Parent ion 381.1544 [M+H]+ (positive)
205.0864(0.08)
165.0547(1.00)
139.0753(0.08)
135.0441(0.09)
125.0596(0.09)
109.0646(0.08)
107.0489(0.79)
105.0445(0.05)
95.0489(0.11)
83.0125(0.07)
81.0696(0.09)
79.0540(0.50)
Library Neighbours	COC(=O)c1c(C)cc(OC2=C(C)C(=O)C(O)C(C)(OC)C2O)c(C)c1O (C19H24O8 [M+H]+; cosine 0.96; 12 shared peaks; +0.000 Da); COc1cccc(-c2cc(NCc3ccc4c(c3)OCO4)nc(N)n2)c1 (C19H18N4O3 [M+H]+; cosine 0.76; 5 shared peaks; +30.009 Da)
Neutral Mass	380.1471
Formula	C19H24O8
Class	Benzenoids > Benzene and substituted derivatives > Benzoic acids and derivatives
Name	methyl 2-(4,5-dihydroxy-6-methoxy-3,6-dimethyl-2-oxocyclohex-3-en-1-yl)oxy-4-hydroxy-3,6-dimethylbenzoate
Smiles	COC(=O)c1c(C)cc(O)c(C)c1OC1C(=O)C(C)=C(O)C(O)C1(C)OC
Instrument	Orbitrap ID-X
Collision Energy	60% (normalized)
